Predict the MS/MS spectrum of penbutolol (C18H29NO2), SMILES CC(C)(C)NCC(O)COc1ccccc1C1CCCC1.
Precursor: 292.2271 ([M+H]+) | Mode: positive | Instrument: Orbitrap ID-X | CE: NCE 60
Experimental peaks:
**medium, 5-30%** 69.0694 [C5H9+],91.0538 [C7H7+],107.0488 [C7H7O+],141.0693 [C11H9+],217.1008
**large, 30-100%** 56.0492 [C3H6N+],57.0695 [C4H9+],74.0596 [C3H8NO+],105.0694 [C8H9+],121.0643 [C8H9O+],133.0644 [C9H9O+]
